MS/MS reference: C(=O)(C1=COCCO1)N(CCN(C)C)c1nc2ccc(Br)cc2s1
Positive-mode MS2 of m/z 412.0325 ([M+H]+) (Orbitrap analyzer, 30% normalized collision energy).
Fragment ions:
strong (>30%): 366.974 72.080 113.023
medium (5-30%): 254.958 412.032
